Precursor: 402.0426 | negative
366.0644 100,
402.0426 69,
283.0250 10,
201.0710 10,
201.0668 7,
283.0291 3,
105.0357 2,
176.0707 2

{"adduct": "[M-H]-", "neutral_mass": "403.0490", "candidate_formulas": "C14H12ClF2N5O5 (+0.9 ppm), C12H14ClF4N5O2S (+1.5 ppm), C19H15Cl2N3O3 (+2.1 ppm), C12H14FN7O4S2 (-8.4 ppm); 219 CHNOPSFCl formulas within 10 ppm", "formula": "C19H15Cl2N3O3", "groups": "amide, benzene ring, aryl chloride", "smiles": "O=C(NC1CC1)c1cccc(OCc2nnc(-c3ccc(Cl)cc3Cl)o2)c1", "instrument": "Bruker timsTOF Pro 2", "collision_energy": "20 eV", "ccs": "191.7"}
